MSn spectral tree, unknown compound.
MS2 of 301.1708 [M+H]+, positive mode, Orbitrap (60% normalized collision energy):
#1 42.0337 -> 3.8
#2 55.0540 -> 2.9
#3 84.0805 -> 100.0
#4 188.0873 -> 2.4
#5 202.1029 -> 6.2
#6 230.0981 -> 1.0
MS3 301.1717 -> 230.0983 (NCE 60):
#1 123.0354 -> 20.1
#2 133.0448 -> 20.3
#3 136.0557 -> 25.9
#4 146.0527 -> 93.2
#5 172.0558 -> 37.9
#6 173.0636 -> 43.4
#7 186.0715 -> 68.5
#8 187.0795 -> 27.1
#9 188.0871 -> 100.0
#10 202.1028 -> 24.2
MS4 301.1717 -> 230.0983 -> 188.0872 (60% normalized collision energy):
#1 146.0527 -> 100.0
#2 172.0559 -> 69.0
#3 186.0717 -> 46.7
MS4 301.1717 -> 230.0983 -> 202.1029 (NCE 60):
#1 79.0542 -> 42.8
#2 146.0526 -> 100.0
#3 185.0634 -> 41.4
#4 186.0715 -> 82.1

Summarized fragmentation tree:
C18H22FN2O+ -(C4H9N)-> C14H13FNO+ -(C2H2O)-> C12H11FN+
C18H22FN2O+ -(C4H9N)-> C14H13FNO+ -(CO)-> C13H13FN+
Formula: C18H21FN2O
Smiles: c1c(C(=O)CN2CCCC2)c(C)n(-c2ccc(F)cc2)c1C
